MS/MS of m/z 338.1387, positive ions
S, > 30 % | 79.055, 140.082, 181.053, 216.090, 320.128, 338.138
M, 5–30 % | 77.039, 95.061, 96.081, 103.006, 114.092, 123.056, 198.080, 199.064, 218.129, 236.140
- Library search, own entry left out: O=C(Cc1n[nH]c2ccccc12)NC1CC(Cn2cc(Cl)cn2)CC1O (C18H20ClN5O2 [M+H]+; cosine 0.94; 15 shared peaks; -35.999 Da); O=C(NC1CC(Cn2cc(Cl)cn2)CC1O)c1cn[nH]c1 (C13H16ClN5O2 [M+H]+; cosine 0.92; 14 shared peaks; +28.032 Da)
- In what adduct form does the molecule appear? [M+H]+
- Formula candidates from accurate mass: C8H19F4N7OS (+1.9 ppm), C15H20ClN5O2 (+2.6 ppm), C10H21Cl2N9 (+5.1 ppm), C14H21F2NO6 (-6.7 ppm); 57 CHNOPSFCl formulas within 10 ppm
- what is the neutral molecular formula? C15H20ClN5O2
- MS2 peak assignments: 320.128 C15H19ClN5O+; 216.090 C9H15ClN3O+; 181.053 C9H10ClN2+; 140.082 C6H10N3O+; 79.055 C6H7+
- Which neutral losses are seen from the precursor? H2O (water) to 320.128
- Structure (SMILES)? Cc1cc(CC(=O)NC2CC(Cn3cc(Cl)cn3)CC2O)n[nH]1
- Instrument: Bruker timsTOF Pro 2
- Energy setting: 20 eV
- CCS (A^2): 181.4
